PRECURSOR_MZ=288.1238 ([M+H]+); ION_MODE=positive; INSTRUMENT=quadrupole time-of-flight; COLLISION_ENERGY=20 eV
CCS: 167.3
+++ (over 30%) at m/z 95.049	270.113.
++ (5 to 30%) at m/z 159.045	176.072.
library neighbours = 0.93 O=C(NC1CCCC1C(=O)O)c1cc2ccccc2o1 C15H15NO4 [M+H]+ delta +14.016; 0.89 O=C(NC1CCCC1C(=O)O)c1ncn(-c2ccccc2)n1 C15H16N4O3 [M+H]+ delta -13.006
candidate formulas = C13H18FNO5 (-1.3 ppm), C7H19FN5O4P (+2.3 ppm), C16H17NO4 (+2.7 ppm), C11H17F4NO3 (+7.2 ppm), C16H18ClN3 (-8.4 ppm); 30 CHNOPSFCl formulas within 10 ppm
formula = C16H17NO4
neutral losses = H2O (water) to 270.113
smiles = Cc1ccc2oc(C(=O)NC3CCCC3C(=O)O)cc2c1
